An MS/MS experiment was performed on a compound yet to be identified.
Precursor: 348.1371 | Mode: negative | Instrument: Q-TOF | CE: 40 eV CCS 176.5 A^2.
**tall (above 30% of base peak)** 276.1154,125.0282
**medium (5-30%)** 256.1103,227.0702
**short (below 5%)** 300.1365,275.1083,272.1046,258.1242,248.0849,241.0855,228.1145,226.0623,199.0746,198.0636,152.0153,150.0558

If [M-H]- is correct, the neutral compound is 348.1371 + 1.0073 = 349.1444 Da.
Entry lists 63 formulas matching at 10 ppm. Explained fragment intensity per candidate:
C10H20FN9O2S -0.3 ppm, 100%
C17H20FN3O4 +1.7 ppm, 100%
C13H19N9OS +3.0 ppm, 100%
C11H21FN7O3P +4.7 ppm, 100%
C10H17F2N9O3 +6.1 ppm, 100%
No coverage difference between C17H20FN3O4 and C13H19N9OS was observed; formula = C17H20FN3O4 (+1.7 ppm, RDBE 9).
Key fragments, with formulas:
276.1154 C14H15FN3O2-, loss of C3H4O2
228.1145 C13H14N3O-, loss of C4H5FO3
152.0153 C7H3FNO2-, loss of C10H16N2O2
150.0558 C8H8NO2-, loss of C9H11FN2O2
125.0282 C6H4FNO-, loss of C11H15N2O3
Name: 2-[4-(1-ethyl-3,5-dimethyl-1H-pyrazole-4-amido)-2-fluorophenoxy]propanoic acid; Formula: C17H20FN3O4; SMILES: CCn1nc(C)c(C(=O)Nc2ccc(OC(C)C(=O)O)c(F)c2)c1C
